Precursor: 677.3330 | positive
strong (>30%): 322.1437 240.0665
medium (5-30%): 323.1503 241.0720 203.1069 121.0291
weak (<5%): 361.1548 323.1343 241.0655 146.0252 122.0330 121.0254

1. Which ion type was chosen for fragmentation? [2M+H]+
2. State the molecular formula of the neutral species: C20H22N2O3
3. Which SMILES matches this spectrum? NC(=O)c1ccccc1NC(=O)c1cccc(OC2CCCCC2)c1
4. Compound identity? 2-[3-(cyclohexyloxy)benzamido]benzamide
5. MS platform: Bruker timsTOF Pro 2
6. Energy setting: 60 eV
